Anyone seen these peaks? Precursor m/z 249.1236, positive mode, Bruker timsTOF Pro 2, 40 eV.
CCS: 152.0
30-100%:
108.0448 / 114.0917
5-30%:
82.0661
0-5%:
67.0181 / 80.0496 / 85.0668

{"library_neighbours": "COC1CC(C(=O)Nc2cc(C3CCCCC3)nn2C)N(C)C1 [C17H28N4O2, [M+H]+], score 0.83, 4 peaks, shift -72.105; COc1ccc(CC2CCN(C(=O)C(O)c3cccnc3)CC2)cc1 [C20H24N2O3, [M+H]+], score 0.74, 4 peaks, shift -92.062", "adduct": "[M+H-NH3]+", "formula": "C13H19N3O3", "groups": "amide, methoxy, pyrrolidine", "smiles": "COCC1(C(N)=O)CCCN1C(=O)c1cc[nH]c1C"}
